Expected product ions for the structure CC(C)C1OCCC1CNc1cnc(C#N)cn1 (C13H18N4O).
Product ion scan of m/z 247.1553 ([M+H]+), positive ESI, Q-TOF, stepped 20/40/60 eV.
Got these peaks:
m/z (Th),Relative,Ion
67.0546,0.06,C5H7+
71.0495,0.02,C4H7O+
77.0135,0.17,C4HN2+
77.0390,0.03,C6H5+
79.0290,0.06,C4H3N2+
79.0539,0.05,C6H7+
81.0698,0.07,C6H9+
83.0857,0.11,C6H11+
104.0244,0.13,C5H2N3+
106.0403,0.29,C5H4N3+
109.1017,0.29,C8H13+
121.0516,0.10,C5H5N4+
127.1119,0.12,C8H15O+
133.0514,1.00,C6H5N4+
247.1556,0.45,C13H19N4O+
Ion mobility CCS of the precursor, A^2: 159.4
